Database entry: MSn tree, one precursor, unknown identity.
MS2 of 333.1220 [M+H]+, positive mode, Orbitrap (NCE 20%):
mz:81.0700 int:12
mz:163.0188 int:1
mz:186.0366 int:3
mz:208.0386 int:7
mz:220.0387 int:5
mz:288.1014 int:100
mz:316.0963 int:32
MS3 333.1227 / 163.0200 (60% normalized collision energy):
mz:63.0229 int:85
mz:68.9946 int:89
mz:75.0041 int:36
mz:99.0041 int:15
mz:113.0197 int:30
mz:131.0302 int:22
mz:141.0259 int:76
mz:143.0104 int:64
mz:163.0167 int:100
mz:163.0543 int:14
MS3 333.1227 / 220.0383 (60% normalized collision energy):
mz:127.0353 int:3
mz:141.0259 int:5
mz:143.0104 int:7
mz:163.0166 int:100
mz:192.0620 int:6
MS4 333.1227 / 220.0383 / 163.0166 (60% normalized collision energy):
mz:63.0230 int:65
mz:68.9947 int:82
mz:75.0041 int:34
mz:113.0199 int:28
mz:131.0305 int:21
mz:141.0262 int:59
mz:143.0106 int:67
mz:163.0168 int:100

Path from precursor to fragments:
C15H17F4N2O2+, minus C6H11NO gives C9H6F4NO+, minus C2H3NO gives C7H3F4+
Give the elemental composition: C15H16F4N2O2
Proposed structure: NC(=O)C1(CNC(=O)C(F)(F)c2c(F)cccc2F)CCCC1
